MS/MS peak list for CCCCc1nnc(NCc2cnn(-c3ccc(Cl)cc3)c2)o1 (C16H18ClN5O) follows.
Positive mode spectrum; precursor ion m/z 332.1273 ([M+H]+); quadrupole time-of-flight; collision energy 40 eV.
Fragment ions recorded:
191.0375	100
164.0267	12
162.0109	11
155.0607	52
138.0110	4
111.0001	3
